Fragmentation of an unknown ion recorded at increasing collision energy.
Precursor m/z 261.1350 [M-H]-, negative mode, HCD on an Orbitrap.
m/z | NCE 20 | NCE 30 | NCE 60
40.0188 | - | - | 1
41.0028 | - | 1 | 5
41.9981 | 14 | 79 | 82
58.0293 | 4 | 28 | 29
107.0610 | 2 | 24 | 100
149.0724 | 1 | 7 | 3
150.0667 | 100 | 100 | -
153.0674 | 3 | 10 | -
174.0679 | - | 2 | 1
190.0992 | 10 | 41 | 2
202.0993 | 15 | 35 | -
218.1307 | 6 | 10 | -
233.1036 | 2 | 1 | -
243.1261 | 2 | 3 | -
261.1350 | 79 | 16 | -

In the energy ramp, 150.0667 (C7H8N3O-) starts as the base peak and 107.0610 (C6H7N2-) ends as it.
{"fragments": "218.1307 C12H16N3O-, 202.0993 C11H12N3O-, 190.0992 C10H12N3O-, 150.0667 C7H8N3O-, 107.0610 C6H7N2-, 58.0293 C2H4NO-, 41.9981 CNO-", "formula": "C13H18N4O2", "smiles": "Cc1ncc(C(=O)NC2(CC(N)=O)CCC2)c(C)n1"}
